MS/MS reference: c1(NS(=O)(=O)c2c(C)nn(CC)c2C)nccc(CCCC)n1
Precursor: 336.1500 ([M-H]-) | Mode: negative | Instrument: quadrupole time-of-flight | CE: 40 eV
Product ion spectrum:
        MZ     height      label
   92.0250         52    C4H2N3-
  148.0881        100   C8H10N3-
  149.0960         17
  150.1031         90   C8H12N3-
  227.0601          6
  336.1470         23 C15H22N5O2S-
CCS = 179.5
